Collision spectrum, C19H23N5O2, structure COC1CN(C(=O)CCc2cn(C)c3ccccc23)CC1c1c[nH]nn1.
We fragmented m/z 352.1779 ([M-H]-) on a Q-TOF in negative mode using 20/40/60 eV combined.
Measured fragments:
107.0616 -- 0.031; 108.0571 -- 0.071; 135.0679 -- 0.197; 167.0941 -- 0.760; 320.1529 -- 0.084; 352.1785 -- 1.000
Collision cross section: 185.1
